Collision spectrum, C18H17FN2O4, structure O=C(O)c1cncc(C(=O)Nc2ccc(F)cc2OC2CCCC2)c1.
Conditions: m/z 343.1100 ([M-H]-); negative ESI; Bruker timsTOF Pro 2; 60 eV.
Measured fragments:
229.0409 28
213.0469 55 C12H6FN2O-
152.0147 999
136.0200 131 C7H3FNO-
125.0283 135 C6H4FNO-
119.0248 123 C6H3N2O-
